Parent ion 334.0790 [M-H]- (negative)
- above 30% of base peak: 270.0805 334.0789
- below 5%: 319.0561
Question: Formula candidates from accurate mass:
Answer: C13H21NO5S2 (+0.5 ppm), C16H18ClN3OS (+1.1 ppm), C9H19ClFN3O7 (-9.8 ppm); 80 CHNOPSFCl formulas within 10 ppm
Question: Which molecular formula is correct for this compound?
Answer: C16H18ClN3OS
Question: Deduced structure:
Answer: CS(=O)C1(CNc2ccc(-c3ccccc3Cl)nn2)CCC1
Question: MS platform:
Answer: Bruker timsTOF Pro 2
Question: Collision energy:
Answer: 20/40/60 eV combined
Question: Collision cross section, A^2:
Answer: 183.9
